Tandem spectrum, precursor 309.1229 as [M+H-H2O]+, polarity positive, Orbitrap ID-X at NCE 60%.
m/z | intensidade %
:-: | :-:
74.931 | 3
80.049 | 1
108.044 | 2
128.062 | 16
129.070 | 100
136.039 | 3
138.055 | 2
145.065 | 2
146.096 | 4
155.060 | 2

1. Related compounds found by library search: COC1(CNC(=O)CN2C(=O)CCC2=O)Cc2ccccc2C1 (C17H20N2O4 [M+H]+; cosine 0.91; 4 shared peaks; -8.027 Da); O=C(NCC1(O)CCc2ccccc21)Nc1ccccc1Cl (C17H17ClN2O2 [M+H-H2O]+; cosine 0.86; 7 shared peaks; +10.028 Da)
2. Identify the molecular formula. C18H18N2O4
3. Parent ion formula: C18H17N2O3+
4. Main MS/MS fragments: 146.096 C10H12N+, 129.070 C10H9+, 128.062 C10H8+
5. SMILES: O=C(NCC1(O)CCc2ccccc21)Nc1ccc2c(c1)OCO2
